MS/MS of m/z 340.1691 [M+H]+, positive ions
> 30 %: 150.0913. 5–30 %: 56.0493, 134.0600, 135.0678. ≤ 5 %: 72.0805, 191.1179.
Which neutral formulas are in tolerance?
C16H25N3O3S (+0.5 ppm), C16H23ClFN5 (-2.3 ppm), C11H20F3N7O2 (-3.6 ppm); 21 CHNOPSFCl formulas within 5 ppm
Elemental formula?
C16H25N3O3S
What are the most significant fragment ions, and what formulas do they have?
191.1179 C11H15N2O+; 150.0913 C9H12NO+; 135.0678 C8H9NO+; 134.0600 C8H8NO+; 72.0805 C4H10N+; 56.0493 C3H6N+
Structure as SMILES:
COc1ccccc1N1CCN(S(=O)(=O)N2CCC(C)C2)CC1
Which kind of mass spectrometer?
Orbitrap ID-X
CE:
NCE 60%
